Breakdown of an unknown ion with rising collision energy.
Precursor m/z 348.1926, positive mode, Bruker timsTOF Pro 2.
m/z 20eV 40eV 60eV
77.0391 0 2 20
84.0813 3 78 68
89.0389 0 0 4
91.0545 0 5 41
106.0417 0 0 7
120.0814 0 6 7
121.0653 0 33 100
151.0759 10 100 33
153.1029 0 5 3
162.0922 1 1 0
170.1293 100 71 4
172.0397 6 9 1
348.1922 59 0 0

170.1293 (C8H16N3O+) dominates at low energy and 121.0653 (C8H9O+) at high energy.
1. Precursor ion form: [M+H]+
2. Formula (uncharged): C18H25N3O4
3. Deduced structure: COc1ccc(CC(=O)N2CCCC(N3CCNC3=O)C2)c(OC)c1
4. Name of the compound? 1-{1-[2-(2,4-dimethoxyphenyl)acetyl]piperidin-3-yl}imidazolidin-2-one
